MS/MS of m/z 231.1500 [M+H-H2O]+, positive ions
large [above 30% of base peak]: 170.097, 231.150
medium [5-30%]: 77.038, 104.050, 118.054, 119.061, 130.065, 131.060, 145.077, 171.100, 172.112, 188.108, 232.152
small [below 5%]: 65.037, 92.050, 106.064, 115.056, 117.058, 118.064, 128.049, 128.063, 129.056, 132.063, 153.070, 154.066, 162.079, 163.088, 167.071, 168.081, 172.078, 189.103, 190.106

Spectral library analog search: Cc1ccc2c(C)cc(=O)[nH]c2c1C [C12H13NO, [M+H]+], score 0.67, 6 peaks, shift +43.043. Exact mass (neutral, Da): 248.1525. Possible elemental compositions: C7H20N8S (+0.5 ppm), C11H21FN2O3 (-1.3 ppm), C14H20N2O2 (+3.3 ppm), C13H25ClO2 (-4.1 ppm); 7 CHNOPSFCl formulas within 10 ppm. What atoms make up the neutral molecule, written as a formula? C14H20N2O2. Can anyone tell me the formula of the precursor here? C14H19N2O+. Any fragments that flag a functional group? 77.038 = phenyl. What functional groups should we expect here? amide; alcohol; aniline nitrogen; benzene ring. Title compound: N-(2-hydroxyethyl)-2-[(pent-4-en-1-yl)amino]benzamide. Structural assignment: C(CC=C)CNc1ccccc1C(=O)NCCO. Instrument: Bruker timsTOF Pro 2. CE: stepped 20/40/60 eV. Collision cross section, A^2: 151.0.
